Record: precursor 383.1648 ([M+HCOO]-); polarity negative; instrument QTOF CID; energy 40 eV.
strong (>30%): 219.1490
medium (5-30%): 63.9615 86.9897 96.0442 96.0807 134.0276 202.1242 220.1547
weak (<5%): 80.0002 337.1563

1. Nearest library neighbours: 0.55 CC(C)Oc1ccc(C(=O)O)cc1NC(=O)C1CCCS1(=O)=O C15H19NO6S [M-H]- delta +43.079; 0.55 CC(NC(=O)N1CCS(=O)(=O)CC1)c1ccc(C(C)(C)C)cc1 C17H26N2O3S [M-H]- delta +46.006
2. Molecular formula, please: C17H26N2O3S
3. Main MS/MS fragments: 219.1490 C13H19N2O-; 134.0276 C4H8NO2S-; 96.0807 C6H10N-
4. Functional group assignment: sulfone, urea, benzene ring
5. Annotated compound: 1-(3,3-dimethyl-1-phenylbutyl)-3-[(1,1-dioxo-1lambda6-thietan-3-yl)methyl]urea
6. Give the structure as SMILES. CC(C)(C)CC(NC(=O)NCC1CS(=O)(=O)C1)c1ccccc1
